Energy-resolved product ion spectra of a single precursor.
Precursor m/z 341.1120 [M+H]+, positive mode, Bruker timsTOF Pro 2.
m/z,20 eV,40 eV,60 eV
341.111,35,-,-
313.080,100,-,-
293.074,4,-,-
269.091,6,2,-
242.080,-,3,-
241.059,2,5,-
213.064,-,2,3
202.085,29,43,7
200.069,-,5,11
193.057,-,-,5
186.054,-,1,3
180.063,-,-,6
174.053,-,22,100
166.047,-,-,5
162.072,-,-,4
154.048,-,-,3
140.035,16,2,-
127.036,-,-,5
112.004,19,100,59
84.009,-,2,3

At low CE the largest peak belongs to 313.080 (C14H12F3N2O3+); by high CE, 174.053 (C8H7F3N+) is largest.
Major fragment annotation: 313.080 C14H12F3N2O3+, 202.085 C10H11F3N+, 200.069 C10H9F3N+, 174.053 C8H7F3N+, 140.035 C6H6NO3+, 112.004 C4H2NO3+
Which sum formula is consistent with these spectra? C16H15F3N2O3
Structure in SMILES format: CCOc1nc(C(=O)N2CCCc3c2cccc3C(F)(F)F)co1
What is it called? 1-(2-ethoxy-1,3-oxazole-4-carbonyl)-5-(trifluoromethyl)-1,2,3,4-tetrahydroquinoline
